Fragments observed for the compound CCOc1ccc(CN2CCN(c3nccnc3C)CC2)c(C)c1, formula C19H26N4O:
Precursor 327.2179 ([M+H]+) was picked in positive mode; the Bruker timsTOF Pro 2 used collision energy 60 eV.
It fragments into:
121.0654   100 C8H9O+
77.0395   16 C6H5+
91.0549   11 C7H7+
103.0548   4 C8H7+
93.0703   3 C7H9+
